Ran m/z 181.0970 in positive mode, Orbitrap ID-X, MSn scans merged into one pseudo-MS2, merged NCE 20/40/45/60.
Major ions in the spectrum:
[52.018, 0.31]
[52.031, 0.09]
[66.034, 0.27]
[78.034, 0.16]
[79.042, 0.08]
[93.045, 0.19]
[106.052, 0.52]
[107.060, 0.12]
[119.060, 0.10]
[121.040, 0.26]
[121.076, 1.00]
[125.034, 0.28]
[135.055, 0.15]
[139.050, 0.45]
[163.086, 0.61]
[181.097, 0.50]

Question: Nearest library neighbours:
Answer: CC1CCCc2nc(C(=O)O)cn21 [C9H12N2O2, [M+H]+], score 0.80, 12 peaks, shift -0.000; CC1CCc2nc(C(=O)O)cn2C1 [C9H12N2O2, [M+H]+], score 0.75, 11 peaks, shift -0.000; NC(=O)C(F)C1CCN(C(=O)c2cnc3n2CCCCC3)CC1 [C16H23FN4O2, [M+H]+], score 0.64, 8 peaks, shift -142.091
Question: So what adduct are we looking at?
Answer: [M+H]+
Question: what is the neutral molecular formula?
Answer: C9H12N2O2
Question: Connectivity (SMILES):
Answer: n12c(C(=O)O)cnc1CCCC2C
